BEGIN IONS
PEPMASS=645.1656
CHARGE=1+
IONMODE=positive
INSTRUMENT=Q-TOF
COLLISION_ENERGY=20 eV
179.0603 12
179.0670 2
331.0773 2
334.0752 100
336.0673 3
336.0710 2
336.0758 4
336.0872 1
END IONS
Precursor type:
[2M+Na]+
Monoisotopic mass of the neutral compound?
311.0875
Give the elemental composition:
C12H17N5OS2
Structure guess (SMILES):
CCc1nnc(NC(=O)NCC(C)c2ncc(C)s2)s1
